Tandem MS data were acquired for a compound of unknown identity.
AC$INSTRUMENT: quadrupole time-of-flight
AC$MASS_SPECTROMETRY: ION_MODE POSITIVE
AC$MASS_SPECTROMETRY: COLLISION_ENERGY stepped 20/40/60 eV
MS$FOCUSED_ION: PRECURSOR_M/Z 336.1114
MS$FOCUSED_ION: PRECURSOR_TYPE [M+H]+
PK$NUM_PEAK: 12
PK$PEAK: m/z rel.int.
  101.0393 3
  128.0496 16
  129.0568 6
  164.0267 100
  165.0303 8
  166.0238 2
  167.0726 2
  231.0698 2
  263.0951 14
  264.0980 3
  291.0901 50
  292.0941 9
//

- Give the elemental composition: C16H18ClN3O3
- Moieties: amide, methoxy, benzene ring, indole, pyrrolidine, aryl chloride
- Annotated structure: COC1CC(C(N)=O)N(C(=O)Cn2ccc3ccc(Cl)cc32)C1
